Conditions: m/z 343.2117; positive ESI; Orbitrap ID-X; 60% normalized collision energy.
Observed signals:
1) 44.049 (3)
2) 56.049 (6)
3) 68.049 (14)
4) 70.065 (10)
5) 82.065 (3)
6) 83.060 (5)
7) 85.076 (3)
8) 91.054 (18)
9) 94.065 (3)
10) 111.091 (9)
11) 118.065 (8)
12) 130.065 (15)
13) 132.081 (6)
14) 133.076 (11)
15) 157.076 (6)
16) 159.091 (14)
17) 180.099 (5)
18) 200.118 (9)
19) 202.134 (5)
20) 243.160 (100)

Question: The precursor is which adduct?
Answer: [M+H]+
Question: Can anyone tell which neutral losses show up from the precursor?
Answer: C5H8O2 (C5H8O2 (Boc group as isobutene + CO2)) to 243.160
Question: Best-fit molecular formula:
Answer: C19H26N4O2
Question: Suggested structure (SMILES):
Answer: Cc1cc(N2CCN(C(=O)OC(C)(C)C)CC2)n(-c2ccccc2)n1
